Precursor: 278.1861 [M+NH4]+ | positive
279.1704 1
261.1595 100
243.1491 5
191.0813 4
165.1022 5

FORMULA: C15H20N2O2
FRAGMENTS: 261.1595 C15H21N2O2+; 243.1491 C15H19N2O+; 191.0813 C10H11N2O2+; 165.1022 C9H13N2O+
RDBE: 7
SMILES: CC(=O)Nc1cccc(NC(=O)C2CC2(C)C)c1C
INSTRUMENT: Orbitrap ID-X
COLLISION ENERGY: 20% (normalized)
